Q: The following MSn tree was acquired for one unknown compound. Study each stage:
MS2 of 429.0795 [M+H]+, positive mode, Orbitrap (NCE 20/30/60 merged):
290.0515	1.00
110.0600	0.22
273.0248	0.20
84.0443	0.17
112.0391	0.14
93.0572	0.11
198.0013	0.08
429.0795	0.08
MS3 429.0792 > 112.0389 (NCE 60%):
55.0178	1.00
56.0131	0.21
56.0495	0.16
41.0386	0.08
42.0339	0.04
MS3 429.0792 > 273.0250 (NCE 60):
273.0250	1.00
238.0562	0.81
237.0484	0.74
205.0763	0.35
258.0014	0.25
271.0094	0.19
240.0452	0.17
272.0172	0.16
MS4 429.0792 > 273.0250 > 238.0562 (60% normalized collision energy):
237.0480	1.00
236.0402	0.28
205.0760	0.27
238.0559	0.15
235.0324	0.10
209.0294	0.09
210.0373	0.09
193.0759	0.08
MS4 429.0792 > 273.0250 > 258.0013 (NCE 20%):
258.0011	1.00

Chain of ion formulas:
C20H18ClN4O3S+ -(C15H12ClN3OS)-> C5H6NO2+
C20H18ClN4O3S+ -(C6H8N2O3)-> C14H10ClN2S+ -(Cl)-> C14H10N2S+
C20H18ClN4O3S+ -(C6H8N2O3)-> C14H10ClN2S+ -(CH3)-> C13H7ClN2S+
formula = C20H17ClN4O3S
smiles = Cc1c(Cl)ccc2sc(N(Cc3ccccn3)C(=O)CN3C(=O)CCC3=O)nc12
